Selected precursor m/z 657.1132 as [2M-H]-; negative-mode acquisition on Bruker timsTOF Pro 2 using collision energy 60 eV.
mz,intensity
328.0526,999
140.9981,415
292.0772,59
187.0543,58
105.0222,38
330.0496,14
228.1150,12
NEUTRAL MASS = 329.0601
FORMULA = C13H16ClN3O3S
FRAGMENTS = 328.0526 C13H15ClN3O3S-, 187.0543 C7H11N2O2S-
RDBE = 7
SMILES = CC(C)Cn1cnc(S(=O)(=O)Nc2cc(O)ccc2Cl)c1
